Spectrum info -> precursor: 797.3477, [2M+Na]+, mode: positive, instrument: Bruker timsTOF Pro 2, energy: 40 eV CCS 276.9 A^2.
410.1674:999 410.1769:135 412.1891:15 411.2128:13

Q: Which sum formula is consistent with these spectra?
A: C20H25N3O5
Q: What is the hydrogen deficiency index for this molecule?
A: 10
